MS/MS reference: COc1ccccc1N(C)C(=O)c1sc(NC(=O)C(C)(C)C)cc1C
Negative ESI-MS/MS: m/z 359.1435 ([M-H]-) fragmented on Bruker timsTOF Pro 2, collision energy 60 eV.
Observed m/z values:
- +++ [30-100%]: 82.9957; 110.0073; 111.0154; 124.0769; 138.0016
- ++ [5-30%]: 108.0220; 136.9935; 139.0090
